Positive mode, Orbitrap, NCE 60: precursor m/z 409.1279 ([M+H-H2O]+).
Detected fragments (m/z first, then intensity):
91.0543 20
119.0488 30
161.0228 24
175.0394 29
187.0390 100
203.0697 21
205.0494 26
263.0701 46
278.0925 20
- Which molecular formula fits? C23H22O8
- Output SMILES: C=C(C)C1Cc2c(ccc3c2OC2C(O)Oc4cc(OC)c(OC)cc4C2(O)C3=O)O1
